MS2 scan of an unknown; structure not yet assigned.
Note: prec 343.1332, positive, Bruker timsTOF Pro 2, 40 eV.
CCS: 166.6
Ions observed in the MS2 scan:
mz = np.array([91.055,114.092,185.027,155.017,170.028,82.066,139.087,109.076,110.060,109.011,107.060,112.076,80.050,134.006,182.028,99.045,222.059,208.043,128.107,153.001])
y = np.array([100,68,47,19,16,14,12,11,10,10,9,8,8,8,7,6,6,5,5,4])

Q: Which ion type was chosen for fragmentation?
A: [M+H]+
Q: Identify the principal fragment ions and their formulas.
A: 185.027 C8H9O3S+, 170.028 C7H8NO2S+, 155.017 C7H7O2S+, 114.092 C6H12NO+, 91.055 C7H7+
Q: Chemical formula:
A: C15H22N2O5S
Q: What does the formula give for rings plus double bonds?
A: 6
Q: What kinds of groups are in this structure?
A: amide; methoxy; sulfonamide; benzene ring; pyrrolidine
Q: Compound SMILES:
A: c1cccc(COC)c1S(=O)(=O)N1CCCC1(COC)C(N)=O
